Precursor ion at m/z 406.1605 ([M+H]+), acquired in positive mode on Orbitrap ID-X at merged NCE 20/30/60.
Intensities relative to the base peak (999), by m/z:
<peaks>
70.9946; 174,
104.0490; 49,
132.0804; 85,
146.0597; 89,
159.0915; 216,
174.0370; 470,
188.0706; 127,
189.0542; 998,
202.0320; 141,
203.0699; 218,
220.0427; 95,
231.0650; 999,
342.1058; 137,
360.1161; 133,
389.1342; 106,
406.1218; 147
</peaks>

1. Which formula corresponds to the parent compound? C19H23N3O7
2. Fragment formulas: 231.0650 C13H11O4+, 203.0699 C12H11O3+, 189.0542 C11H9O3+
3. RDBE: 10
4. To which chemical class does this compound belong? Carboxylic acids and derivatives
5. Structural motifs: carboxylic acid; amide; phenol; urea; benzene ring
6. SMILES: c12ccc(O)cc1oc(=O)c(CCC(=O)NC(CCCNC(N)=O)C(=O)O)c2C
7. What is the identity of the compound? EiM07-28460
